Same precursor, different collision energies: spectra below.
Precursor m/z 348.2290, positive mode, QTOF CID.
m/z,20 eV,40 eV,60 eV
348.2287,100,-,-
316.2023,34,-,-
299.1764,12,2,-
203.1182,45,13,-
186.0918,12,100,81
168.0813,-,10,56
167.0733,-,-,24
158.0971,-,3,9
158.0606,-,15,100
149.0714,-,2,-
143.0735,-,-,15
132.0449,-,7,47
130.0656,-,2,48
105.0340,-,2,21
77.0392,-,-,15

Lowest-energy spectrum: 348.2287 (C19H30N3O3+) on top. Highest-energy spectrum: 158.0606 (C10H8NO+) on top.
Ion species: [M+H]+
Formula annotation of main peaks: 316.2023 C18H26N3O2+; 299.1764 C18H23N2O2+; 203.1182 C12H15N2O+; 186.0918 C12H12NO+; 168.0813 C12H10N+; 167.0733 C12H9N+; 158.0606 C10H8NO+; 143.0735 C10H9N+
Identify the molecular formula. C19H29N3O3
What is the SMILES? COC1(CNC2CCCN(c3ccccc3C(N)=O)C2)CCOCC1
Common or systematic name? 2-(3-{[(4-methoxyoxan-4-yl)methyl]amino}piperidin-1-yl)benzamide
